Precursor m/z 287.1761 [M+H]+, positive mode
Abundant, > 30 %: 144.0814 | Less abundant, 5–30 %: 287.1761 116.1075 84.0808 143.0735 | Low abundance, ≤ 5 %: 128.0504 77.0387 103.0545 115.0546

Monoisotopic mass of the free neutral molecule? 286.1681. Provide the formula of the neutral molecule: C17H22N2O2. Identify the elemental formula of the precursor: C17H23N2O2+. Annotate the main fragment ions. 144.0814 C10H10N+; 116.1075 C6H14NO+; 84.0808 C5H10N+. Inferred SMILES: COC1CCCN(C(=O)Cc2cn(C)c3ccccc23)C1. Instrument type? Bruker timsTOF Pro 2. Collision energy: 20/40/60 eV combined. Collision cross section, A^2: 166.9.
